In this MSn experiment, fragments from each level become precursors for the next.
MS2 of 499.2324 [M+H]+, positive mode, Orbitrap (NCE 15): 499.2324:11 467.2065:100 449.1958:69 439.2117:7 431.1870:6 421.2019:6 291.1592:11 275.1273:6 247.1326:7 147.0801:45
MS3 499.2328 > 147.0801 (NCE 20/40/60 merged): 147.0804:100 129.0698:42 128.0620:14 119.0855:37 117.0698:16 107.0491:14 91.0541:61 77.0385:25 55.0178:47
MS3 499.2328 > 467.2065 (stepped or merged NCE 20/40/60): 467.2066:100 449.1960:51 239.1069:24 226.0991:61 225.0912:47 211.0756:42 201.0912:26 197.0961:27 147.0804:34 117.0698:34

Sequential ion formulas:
C28H35O8+ -(C18H24O7)-> C10H11O+
C28H35O8+ -(CH4O)-> C27H31O7+
formula: C28H34O8
class: Lipids and lipid-like molecules > Prenol lipids > Triterpenoids
smiles: COC(=O)CC1C2(C)C3=C(C)C(c4ccoc4)CC3OC2C(O)C2C(C)(C(=O)OC)C=CC(=O)C21C
name: Deacetylnimbin
